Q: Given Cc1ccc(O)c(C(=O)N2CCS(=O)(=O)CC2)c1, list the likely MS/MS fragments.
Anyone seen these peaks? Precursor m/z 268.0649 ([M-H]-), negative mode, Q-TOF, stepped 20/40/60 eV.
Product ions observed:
mass/charge,RelativeIntensity
90.986,129
105.035,79
107.051,262
132.046,222
150.056,999
176.072,369
268.066,136
CCS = 158.0
